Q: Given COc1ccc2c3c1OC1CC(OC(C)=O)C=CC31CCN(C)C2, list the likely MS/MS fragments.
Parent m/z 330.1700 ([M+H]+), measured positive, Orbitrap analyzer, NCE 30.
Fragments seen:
strong (>30%): 213.0909 270.1489
medium (5-30%): 58.0650 209.0959 225.0910 231.1015 288.1594 330.1699
